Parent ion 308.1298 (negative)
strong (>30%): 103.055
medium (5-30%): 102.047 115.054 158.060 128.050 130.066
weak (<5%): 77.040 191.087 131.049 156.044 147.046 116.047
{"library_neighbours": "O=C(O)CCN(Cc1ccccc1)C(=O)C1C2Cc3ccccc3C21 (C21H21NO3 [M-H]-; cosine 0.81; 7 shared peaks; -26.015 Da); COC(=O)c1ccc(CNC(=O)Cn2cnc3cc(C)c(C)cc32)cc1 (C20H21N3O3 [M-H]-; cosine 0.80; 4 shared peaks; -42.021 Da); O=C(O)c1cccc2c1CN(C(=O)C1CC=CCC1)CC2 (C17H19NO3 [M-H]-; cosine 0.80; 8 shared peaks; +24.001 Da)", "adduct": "[M-H]-", "candidate_formulas": "C19H19NO3 (+1.9 ppm), C11H23N3O5S (+4.0 ppm), C9H20FN7O2S (-4.0 ppm), C14H20ClN5O (+4.7 ppm); 32 CHNOPSFCl formulas within 10 ppm", "formula": "C19H19NO3", "smiles": "C(=O)(c1ccccc1CC)N1CCc2cccc(C(=O)O)c2C1", "name": "2-(2-ethylbenzoyl)-1,2,3,4-tetrahydroisoquinoline-8-carboxylic acid", "instrument": "Bruker timsTOF Pro 2", "collision_energy": "60 eV", "ccs": "175.9"}
